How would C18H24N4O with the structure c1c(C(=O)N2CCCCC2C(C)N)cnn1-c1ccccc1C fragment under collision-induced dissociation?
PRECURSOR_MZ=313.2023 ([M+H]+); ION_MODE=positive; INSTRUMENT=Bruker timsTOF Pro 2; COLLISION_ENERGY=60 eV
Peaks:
strong at m/z 185.0718 [C11H9N2O+],130.0659,91.0546 [C7H7+].
medium at m/z 159.0574 [C9H7N2O+],157.0765 [C10H9N2+],143.0613 [C9H7N2+],142.0530 [C9H6N2+],103.0545.
